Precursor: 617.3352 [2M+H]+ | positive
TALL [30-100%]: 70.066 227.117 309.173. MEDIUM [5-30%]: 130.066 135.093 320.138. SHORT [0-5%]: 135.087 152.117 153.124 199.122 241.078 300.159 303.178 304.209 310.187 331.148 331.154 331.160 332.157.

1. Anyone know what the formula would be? C18H20N4O
2. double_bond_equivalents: 11
3. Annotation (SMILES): Cn1cc(C2CCCN2C(=O)Cc2c[nH]c3ccccc23)cn1
4. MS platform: Bruker timsTOF Pro 2
5. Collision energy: 40 eV
6. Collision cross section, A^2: 231.8
